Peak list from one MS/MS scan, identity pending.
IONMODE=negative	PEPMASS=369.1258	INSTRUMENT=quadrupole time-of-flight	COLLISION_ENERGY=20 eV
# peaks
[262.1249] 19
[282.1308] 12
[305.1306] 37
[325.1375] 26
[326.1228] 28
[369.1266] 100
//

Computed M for [M-H]-: 369.1258 + 1.0073 = 370.1331
Accurate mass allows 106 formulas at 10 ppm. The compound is C20H19FN2O4 (+0.5 ppm, 12 rings plus double bonds).
Assign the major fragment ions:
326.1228 C19H17FNO3-, loss of isocyanic acid (CHNO)
325.1375 C19H18FN2O2-, loss of carbon dioxide (CO2)
282.1308 C18H17FNO-, loss of C2HNO3
Rough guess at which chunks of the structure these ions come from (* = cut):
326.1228 *C1(c2ccccc2)CCN(C(=O)c2ccc(C(=O)O)cc2F)CC1
325.1375 *c1ccc(C(=O)N2CCC(C(N)=O)(c3ccccc3)CC2)c(F)c1
282.1308 *c1ccc(C(=O)N2CCC(*)(c3ccccc3)CC2)c(F)c1
The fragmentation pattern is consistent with C1CN(C(=O)c2ccc(C(=O)O)cc2F)CCC1(C(N)=O)c1ccccc1, formula C20H19FN2O4.
